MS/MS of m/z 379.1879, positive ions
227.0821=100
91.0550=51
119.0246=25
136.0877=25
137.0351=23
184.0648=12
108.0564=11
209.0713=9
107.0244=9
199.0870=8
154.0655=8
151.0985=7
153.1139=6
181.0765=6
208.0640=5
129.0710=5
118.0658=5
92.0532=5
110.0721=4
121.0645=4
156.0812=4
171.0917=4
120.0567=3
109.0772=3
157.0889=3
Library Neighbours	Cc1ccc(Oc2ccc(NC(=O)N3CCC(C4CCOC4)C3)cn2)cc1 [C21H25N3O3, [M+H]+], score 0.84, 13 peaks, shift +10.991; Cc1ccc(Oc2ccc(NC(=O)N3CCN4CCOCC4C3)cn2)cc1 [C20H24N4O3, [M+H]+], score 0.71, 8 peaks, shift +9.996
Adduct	[M+H]+
Formula	C20H22N6O2
Fragments	227.0821 C13H11N2O2+, 119.0246 C6H3N2O+, 91.0550 C7H7+
Smiles	Cc1ccc(Oc2ccc(NC(=O)N3CCC(c4nnc[nH]4)CC3)cn2)cc1
Instrument	Bruker timsTOF Pro 2
Collision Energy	60 eV
Ccs	204.4
